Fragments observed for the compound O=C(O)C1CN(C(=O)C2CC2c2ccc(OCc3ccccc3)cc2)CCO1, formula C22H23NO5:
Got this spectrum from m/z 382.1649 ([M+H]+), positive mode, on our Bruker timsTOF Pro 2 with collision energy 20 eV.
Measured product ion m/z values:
over 30%: 91.054 [C7H7+] 382.165 [C22H24NO5+]
5 to 30%: 251.107 [C17H15O2+] 336.159 [C21H22NO3+] 132.065 [C5H10NO3+] 173.060 [C11H9O2+]
up to 5%: 233.099 223.114
Ion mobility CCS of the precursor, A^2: 180.8
